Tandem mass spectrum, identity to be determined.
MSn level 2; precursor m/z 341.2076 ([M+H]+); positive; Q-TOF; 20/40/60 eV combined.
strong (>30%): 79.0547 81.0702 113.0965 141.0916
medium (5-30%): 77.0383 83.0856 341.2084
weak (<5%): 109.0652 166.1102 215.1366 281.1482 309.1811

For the [M+H]+ case the neutral comes to 341.2076 - 1.0073 = 340.2003 Da.
formula_candidates=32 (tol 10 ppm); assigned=C17H28N2O5; error=+1.5 ppm; rdbe=5
How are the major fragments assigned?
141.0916 C8H13O2+, loss of C9H16N2O3
113.0965 C7H13O+, loss of C10H16N2O4
83.0856 C6H11+, loss of C11H18N2O5
81.0702 C6H9+, loss of C11H20N2O5
79.0547 C6H7+, loss of C11H22N2O5
The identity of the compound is COCCC1(C(=O)N2CCN(C3(C(=O)O)CCOC3)CC2)CCC1, formula C17H28N2O5.
